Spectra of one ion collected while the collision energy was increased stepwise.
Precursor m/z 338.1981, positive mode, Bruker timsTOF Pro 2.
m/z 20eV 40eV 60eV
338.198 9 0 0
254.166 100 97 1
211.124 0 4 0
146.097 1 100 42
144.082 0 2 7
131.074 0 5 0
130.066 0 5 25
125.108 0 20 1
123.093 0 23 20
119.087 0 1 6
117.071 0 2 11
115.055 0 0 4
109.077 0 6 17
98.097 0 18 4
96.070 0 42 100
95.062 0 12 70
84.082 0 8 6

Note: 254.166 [C16H20N3+] is the top peak at low CE, replaced by 96.070 [C5H8N2+] once the energy is high.
{"adduct": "[M+H]+", "fragments": "254.166 C16H20N3+; 146.097 C10H12N+; 130.066 C9H8N+; 125.108 C7H13N2+; 123.093 C7H11N2+; 117.071 C9H9+; 109.077 C6H9N2+; 96.070 C5H8N2+", "formula": "C19H23N5O", "smiles": "Cc1nnc(C2Cc3ccccc3CN2CCCc2cncn2C)o1"}
